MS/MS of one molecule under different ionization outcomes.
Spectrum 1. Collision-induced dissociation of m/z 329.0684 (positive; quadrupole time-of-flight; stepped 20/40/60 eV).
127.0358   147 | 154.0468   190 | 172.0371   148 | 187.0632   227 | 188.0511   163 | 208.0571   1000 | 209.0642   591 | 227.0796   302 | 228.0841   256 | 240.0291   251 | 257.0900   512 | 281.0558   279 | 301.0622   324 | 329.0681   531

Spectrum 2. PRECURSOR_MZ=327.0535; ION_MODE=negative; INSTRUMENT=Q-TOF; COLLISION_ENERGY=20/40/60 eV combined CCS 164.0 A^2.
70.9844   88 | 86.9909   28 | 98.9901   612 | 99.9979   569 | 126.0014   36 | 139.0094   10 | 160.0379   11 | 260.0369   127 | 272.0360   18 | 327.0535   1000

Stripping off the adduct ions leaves 328.0611 from 329.0684 as [M+H]+, 328.0608 from 327.0535 as [M-H]-.
- Which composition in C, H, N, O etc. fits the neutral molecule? C13H11F3N4OS
- Major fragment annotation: from the [M+H]+ precursor, 240.0291 C11H8F2NOS+; 208.0571 C11H8F2NO+; 188.0511 C11H7FNO+; 172.0371 C8H5F3N+; 154.0468 C8H6F2N+
- Give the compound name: 3-(1H-1,2,3-triazol-5-ylsulfanyl)-1-[2-(trifluoromethyl)phenyl]pyrrolidin-2-one
- SMILES: O=C1C(Sc2cnn[nH]2)CCN1c1ccccc1C(F)(F)F
